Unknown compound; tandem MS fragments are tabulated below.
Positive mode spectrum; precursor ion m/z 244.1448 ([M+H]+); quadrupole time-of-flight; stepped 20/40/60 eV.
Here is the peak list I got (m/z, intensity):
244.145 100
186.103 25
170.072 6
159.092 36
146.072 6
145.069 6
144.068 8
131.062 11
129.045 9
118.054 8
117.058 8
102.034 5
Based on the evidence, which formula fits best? C14H17N3O. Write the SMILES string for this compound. N1(c2ncnc3ccccc23)CC(C)OCC1C.
